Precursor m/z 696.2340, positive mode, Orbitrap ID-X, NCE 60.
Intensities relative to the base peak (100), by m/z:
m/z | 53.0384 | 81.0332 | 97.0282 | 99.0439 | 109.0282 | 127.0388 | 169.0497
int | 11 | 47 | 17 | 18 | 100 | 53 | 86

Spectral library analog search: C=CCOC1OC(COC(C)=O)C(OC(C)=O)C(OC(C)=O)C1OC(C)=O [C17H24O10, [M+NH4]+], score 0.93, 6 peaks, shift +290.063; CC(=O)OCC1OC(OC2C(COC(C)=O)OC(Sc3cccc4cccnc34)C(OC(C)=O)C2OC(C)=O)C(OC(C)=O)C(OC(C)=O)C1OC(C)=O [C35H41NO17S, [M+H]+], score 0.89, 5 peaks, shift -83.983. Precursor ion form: [M+NH4]+. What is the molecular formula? C28H38O19. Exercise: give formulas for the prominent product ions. 169.0497 C8H9O4+; 127.0388 C6H7O3+; 109.0282 C6H5O2+. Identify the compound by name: Sucrose octaacetate. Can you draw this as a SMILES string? CC(=O)OCC1OC(OC2(COC(C)=O)OC(COC(C)=O)C(OC(C)=O)C2OC(C)=O)C(OC(C)=O)C(OC(C)=O)C1OC(C)=O. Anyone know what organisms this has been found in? Planchonella vitiensis.
